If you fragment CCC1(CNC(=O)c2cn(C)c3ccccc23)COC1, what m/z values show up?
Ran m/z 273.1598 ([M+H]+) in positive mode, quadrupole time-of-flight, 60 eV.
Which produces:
m/z;Relative intensity [%]
77.0396;37
102.0469;4
103.0549;64
128.0500;20
130.0657;93
158.0607;100
Ion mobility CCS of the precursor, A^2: 238.7
